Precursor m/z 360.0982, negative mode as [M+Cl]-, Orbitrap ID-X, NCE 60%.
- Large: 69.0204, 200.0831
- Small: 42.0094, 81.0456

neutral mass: 325.1287
formula: C15H15N7O2
groups: amide, ketone, benzene ring, imidazole
smiles: Cn1ccnc1C(=O)c1ccc(NC(=O)CCn2cnnn2)cc1
